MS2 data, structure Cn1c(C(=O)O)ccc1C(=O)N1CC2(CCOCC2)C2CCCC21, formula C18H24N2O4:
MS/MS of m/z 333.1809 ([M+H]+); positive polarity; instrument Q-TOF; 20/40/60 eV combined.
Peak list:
Big peaks [30-100%]: m/z 152.035 [C7H6NO3+], 333.181 [C18H25N2O4+]
Mid-size peaks [5-30%]: m/z 79.055 [C6H7+], 93.070 [C7H9+], 108.045 [C6H6NO+], 121.102 [C9H13+], 151.112 [C10H15O+], 208.134 [C12H18NO2+]
Ion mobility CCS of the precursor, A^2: 179.7
